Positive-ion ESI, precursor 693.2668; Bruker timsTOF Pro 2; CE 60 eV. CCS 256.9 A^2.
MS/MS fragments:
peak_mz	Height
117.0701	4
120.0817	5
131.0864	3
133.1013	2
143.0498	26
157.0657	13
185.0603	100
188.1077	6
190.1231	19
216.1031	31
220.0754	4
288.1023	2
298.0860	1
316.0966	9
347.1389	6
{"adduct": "[2M+H]+", "formula": "C16H18F4N2O2", "precursor_ion": "C32H37F8N4O4+", "fragments": "190.1231 C12H16NO+, 117.0701 C9H9+", "smiles": "CN1C(=O)CCC(C(=O)NCC(F)(F)C(F)F)C1c1ccccc1"}
